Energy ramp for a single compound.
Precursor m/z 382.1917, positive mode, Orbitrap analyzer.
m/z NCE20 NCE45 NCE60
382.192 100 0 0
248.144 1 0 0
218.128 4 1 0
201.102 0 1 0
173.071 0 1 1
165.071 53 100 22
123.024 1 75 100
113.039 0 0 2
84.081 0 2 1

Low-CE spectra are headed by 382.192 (C22H25FN3O2+); high-CE spectra are headed by 123.024 (C7H4FO+).
ADDUCT	[M+H]+
FORMULA	C22H24FN3O2
CLASS	Organooxygen compounds / Carbonyl compounds
SMILES	c12ccccc1[nH]c(=O)n2C1CCN(CCCC(=O)c2ccc(F)cc2)CC1
NAME	Benperidol
